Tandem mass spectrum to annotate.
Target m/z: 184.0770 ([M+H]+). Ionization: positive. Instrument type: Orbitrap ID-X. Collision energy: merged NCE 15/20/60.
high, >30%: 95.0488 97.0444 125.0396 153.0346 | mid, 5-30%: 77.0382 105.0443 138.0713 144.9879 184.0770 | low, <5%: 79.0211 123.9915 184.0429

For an [M+H]+ ion, the uncharged species has mass 184.0770 - 1.0073 = 183.0697 Da.
At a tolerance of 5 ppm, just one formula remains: C9H10FNO2, with +0.9 ppm error and an RDBE of 5.
Taking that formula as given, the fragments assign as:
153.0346 C8H6FO2+, loss of methylamine (CH5N)
138.0713 C8H9FN+, loss of formic acid (or H2O + CO) (CH2O2)
125.0396 C7H6FO+, loss of C2H5NO
97.0444 C6H6F+, loss of C3H5NO2
77.0382 C6H5+, loss of C3H6FNO2; phenyl
Assign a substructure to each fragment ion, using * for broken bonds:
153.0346 *C(C(=O)O)c1ccc(F)cc1
138.0713 *C(NC)c1ccc(F)cc1
97.0444 *c1ccc(F)cc1
77.0382 *c1ccc(*)cc1
Conclusion: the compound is CNC(C(=O)O)c1ccc(F)cc1, formula C9H10FNO2.
